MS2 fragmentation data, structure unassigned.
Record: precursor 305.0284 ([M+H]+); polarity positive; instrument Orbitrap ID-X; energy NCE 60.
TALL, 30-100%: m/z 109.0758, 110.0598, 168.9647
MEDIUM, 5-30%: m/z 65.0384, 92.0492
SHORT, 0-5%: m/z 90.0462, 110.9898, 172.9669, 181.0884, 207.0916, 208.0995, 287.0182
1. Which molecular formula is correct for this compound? C14H13BrN2O
2. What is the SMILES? c1cc(CC(=O)Nc2cccc(C)n2)ccc1Br
